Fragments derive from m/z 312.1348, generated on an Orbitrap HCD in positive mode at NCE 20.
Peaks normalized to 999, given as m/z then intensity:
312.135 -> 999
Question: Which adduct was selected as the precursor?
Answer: [M+H]+
Question: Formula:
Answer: C17H17N3O3
